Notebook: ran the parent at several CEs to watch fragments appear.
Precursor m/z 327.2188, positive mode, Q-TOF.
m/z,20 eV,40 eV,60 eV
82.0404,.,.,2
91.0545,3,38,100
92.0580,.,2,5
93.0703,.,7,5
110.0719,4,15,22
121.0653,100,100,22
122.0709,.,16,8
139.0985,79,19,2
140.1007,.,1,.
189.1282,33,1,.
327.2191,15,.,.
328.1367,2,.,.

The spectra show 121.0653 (C8H9O+) as the strongest signal at low energy, with 91.0545 (C7H7+) taking its place at high energy.
ADDUCT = [M+H]+
FRAGMENTS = 189.1282 C13H17O+, 139.0985 C6H11N4+, 121.0653 C8H9O+, 110.0719 C5H8N3+, 91.0545 C7H7+
FORMULA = C19H26N4O
SMILES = COc1ccccc1C(NCc1nnc2n1CCC2)C1CCCC1
